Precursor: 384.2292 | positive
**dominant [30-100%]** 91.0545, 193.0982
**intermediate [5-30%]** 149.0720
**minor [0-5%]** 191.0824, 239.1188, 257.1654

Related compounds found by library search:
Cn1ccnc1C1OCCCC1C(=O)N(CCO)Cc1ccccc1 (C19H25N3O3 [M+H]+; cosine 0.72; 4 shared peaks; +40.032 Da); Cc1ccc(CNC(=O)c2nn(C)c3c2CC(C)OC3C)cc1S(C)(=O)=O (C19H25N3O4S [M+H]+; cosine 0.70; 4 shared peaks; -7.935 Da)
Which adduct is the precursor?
[M+H]+
Exact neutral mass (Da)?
383.2209
Formula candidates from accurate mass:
C22H29N3O3 (+2.7 ppm), C12H27F6N7 (-3.4 ppm), C12H27F2N9O3 (+3.7 ppm), C15H34FN5OS2 (+7.9 ppm); 46 CHNOPSFCl formulas within 10 ppm
Predicted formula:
C22H29N3O3
Annotate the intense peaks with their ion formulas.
193.0982 C10H13N2O2+; 149.0720 C8H9N2O+; 91.0545 C7H7+
How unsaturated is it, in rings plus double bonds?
10
Compound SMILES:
CC1Cc2c(C(=O)N(Cc3ccccc3)CC3(CO)CC3)nn(C)c2C(C)O1
Which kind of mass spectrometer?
Bruker timsTOF Pro 2
CE:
40 eV
Collision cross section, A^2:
196.3
